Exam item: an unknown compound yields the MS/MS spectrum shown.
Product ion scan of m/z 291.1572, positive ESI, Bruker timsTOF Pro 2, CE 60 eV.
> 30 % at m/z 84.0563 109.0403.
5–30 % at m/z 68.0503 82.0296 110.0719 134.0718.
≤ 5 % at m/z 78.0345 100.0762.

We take [M+H]+, so the intact neutral weighs 291.1572 - 1.0073 = 290.1499 Da.
Even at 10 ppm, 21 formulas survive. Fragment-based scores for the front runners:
C10H19FN6O3 -1.2 ppm, 92%
C13H18N6O2 +2.8 ppm, 100%
C11H23N4O3P -2.9 ppm, 92%
C10H22N6O2S -8.9 ppm, 92%
The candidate C13H18N6O2 wins on explained fragment intensity; error +2.8 ppm, RDBE 8.
Subformula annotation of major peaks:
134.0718 C7H8N3+, loss of C6H11N3O2
109.0403 C5H5N2O+, loss of C8H14N4O
84.0563 C3H6N3+, loss of C10H13N3O2
82.0296 C4H4NO+, loss of C9H15N5O
68.0503 C4H6N+, loss of C9H13N5O2
Candidate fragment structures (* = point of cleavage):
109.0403 *C(=O)c1cn[nH]c1C
84.0563 *c1nc(C)n[nH]1
Structure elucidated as COC1CC(c2nc(C)n[nH]2)N(C(=O)c2cn[nH]c2C)C1; its formula is C13H18N6O2.
